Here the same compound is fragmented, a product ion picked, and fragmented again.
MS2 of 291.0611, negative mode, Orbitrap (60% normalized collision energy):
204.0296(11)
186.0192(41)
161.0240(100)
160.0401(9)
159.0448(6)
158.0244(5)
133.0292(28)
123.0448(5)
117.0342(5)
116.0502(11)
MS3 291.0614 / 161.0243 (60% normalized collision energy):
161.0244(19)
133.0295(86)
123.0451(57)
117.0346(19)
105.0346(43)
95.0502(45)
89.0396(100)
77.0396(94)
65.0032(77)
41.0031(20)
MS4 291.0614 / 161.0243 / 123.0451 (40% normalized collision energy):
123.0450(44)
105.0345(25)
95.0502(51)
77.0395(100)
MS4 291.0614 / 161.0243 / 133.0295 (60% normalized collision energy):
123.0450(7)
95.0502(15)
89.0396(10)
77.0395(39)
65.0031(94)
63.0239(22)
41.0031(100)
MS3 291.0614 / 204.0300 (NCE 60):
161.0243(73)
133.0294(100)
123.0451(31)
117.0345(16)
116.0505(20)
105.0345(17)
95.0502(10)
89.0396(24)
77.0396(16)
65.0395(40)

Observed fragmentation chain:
C13H11N2O6-, minus C4H6N2O3 gives C9H5O3-, minus CO gives C8H5O2-
C13H11N2O6-, minus C3H5NO2 gives C10H6NO4-
1. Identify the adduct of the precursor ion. [M-H]-
2. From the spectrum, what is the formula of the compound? C13H12N2O6
3. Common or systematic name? HADA
4. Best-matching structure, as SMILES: NC(CNC(=O)c1cc2ccc(O)cc2oc1=O)C(=O)O
